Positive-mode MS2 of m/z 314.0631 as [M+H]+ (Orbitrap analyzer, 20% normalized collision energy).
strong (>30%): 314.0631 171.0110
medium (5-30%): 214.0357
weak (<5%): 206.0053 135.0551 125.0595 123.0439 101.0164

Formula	C12H15N3O3S2
Groups	methoxy; aniline nitrogen; sulfonamide; benzene ring
Smiles	COc1ccc(S(=O)(=O)Nc2nnc(C(C)C)s2)cc1
